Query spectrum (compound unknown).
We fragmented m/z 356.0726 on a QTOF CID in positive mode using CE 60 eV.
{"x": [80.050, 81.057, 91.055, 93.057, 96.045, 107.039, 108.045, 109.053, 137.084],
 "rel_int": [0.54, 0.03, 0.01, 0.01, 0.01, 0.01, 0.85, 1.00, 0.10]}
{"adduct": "[M+H]+", "formula": "C16H18ClNO4S", "groups": "aniline nitrogen, sulfonamide, benzene ring, aryl chloride", "smiles": "CCOc1ccccc1NS(=O)(=O)c1cc(Cl)ccc1OCC", "name": "5-chloro-2-ethoxy-N-(2-ethoxyphenyl)benzene-1-sulfonamide"}
